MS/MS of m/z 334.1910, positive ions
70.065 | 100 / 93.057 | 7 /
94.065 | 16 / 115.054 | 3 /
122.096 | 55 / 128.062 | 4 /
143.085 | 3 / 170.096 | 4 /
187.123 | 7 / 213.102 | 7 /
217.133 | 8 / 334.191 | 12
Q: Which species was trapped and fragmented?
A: [M+H]+
Q: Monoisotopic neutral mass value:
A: 333.1841
Q: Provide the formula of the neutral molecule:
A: C21H23N3O
Q: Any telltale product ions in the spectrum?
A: 70.065 = pyrrolinium (proline/pyrrolidine immonium)
Q: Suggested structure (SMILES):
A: CCc1ccc(NC(=O)N2CCCC2C(C#N)c2ccccc2)cc1
Q: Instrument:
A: Orbitrap ID-X
Q: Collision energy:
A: merged NCE 20/30/60
